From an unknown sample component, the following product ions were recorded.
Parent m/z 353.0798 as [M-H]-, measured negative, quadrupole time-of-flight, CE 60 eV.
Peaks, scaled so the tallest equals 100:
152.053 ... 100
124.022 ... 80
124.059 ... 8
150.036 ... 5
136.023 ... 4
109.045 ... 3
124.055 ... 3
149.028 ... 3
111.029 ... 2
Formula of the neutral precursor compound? C16H19FN2O2S2. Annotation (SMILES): Cc1ccc(F)c(S(=O)(=O)NCCc2nc3c(s2)CCCC3)c1.
